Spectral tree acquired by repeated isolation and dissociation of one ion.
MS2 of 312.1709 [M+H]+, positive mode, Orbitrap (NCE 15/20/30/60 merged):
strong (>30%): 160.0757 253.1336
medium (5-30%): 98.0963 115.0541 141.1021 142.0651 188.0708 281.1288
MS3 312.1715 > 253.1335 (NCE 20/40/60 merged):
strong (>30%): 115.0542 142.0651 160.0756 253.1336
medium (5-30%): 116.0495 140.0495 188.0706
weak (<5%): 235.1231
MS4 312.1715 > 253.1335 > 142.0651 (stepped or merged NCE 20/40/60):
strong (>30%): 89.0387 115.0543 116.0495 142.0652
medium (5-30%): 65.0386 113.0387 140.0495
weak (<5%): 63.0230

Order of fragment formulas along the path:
C18H22N3O2+ -(C2H5NO)-> C16H17N2O+ -(C6H9NO)-> C10H8N+
{"formula": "C18H21N3O2", "smiles": "CNC(=O)C1(NC(=O)c2cc(C)c3ccccc3n2)CCCC1"}
